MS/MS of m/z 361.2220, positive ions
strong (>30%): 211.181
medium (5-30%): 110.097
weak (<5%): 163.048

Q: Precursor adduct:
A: [M+H]+
Q: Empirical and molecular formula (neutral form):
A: C17H27F3N4O
Q: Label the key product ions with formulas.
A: 211.181 C12H23N2O+, 110.097 C7H12N+
Q: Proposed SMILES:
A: C1C(CNC(=O)C(C)(C)C)CCCN1Cc1nccn1CC(F)(F)F
Q: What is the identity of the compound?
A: 2,2-dimethyl-N-[(1-{[1-(2,2,2-trifluoroethyl)-1H-imidazol-2-yl]methyl}piperidin-3-yl)methyl]propanamide
Q: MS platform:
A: Bruker timsTOF Pro 2
Q: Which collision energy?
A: 40 eV
Q: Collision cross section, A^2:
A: 180.4
